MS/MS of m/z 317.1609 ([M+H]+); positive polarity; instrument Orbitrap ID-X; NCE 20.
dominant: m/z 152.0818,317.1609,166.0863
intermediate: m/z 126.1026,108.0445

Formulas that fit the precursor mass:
C16H20N4O3 (+0.3 ppm), C12H25FO8 (+0.9 ppm), C9H20N10OS (-1.9 ppm), C9H26ClN6O2P (-2.3 ppm); 19 CHNOPSFCl formulas within 5 ppm
Which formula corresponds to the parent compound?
C16H20N4O3
Assign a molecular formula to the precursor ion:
C16H21N4O3+
Structure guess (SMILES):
CCc1nn(C)cc1NC(=O)Nc1ccc2c(c1)OC(C)(C)O2
